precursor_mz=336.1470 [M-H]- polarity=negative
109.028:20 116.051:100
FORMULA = C18H19N5O2
PRECURSOR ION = C18H18N5O2-
FRAGMENTS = 116.051 C8H6N-
SMILES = COc1cc(N2CCN(C(=O)c3cc4ccccc4[nH]3)CC2)ncn1
NAME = 2-[4-(6-methoxypyrimidin-4-yl)piperazine-1-carbonyl]-1H-indole
INSTRUMENT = Bruker timsTOF Pro 2
COLLISION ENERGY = 60 eV
CCS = 188.4
